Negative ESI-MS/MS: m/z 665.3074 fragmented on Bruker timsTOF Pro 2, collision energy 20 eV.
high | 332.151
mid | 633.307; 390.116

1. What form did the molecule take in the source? [2M-H]-
2. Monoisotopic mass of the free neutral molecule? 333.1576
3. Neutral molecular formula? C18H23NO5
4. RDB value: 8
